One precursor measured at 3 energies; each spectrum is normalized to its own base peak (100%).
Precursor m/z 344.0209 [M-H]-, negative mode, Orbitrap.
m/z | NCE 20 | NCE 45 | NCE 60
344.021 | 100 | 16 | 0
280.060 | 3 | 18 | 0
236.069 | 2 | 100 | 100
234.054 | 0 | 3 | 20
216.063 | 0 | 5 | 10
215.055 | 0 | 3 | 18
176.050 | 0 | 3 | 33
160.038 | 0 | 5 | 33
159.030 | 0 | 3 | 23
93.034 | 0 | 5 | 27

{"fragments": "160.038 C7H5F3N-; 93.034 C6H5O-", "formula": "C14H10F3NO4S", "smiles": "O=S(=O)(Nc1cccc(C(F)(F)F)c1)c1ccc(C(=O)O)cc1"}
